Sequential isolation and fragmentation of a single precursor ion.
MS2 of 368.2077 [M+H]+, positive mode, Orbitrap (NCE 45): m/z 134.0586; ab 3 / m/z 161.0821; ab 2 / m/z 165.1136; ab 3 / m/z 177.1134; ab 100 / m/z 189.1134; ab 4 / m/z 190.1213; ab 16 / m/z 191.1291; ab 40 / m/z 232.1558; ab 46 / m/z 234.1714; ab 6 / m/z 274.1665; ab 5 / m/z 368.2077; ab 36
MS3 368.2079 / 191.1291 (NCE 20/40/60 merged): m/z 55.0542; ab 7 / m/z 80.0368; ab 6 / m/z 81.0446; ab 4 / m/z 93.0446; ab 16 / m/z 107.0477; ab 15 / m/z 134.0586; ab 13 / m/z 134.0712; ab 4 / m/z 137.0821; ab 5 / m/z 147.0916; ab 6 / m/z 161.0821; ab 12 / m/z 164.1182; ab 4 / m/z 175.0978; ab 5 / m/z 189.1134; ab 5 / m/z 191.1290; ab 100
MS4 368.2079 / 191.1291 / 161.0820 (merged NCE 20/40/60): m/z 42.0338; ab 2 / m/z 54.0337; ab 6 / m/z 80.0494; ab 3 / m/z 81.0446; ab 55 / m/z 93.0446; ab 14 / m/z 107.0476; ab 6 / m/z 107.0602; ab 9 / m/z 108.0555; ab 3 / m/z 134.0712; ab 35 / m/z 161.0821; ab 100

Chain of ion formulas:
C20H26N5O2+, minus C10H11NO2 gives C10H15N4+, minus C2H6 gives C8H9N4+
Formula: C20H25N5O2
Name: 1-(4-{2-ETHYL-2H,3H-IMIDAZO[1,2-C]PYRIMIDIN-7-YL}PIPERAZIN-1-YL)-2-PHENOXYETHAN-1-ONE
Smiles: CCC1CN2C=NC(N3CCN(C(=O)COc4ccccc4)CC3)=CC2=N1
